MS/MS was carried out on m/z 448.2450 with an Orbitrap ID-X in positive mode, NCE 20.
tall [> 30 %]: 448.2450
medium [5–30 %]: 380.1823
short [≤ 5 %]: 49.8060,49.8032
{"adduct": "[M+H]+", "neutral_mass": "447.2383", "candidate_formulas": "C29H31F2NO (+0.8 ppm), C24H29N7O2 (-1.2 ppm), C19H40F2NO4PS (-1.5 ppm), C21H38NO7P (-1.9 ppm); 61 CHNOPSFCl formulas within 5 ppm", "formula": "C24H29N7O2", "fragments": "380.1823 C19H22N7O2+", "rdbe": "14", "groups": "ketone, secondary amine, pyridine, piperazine, pyrimidine", "smiles": "C1CCCC1n1c(=O)c(C(C)=O)c(C)c2cnc(Nc3ccc(N4CCNCC4)cn3)nc21", "name": "Palbociclib"}
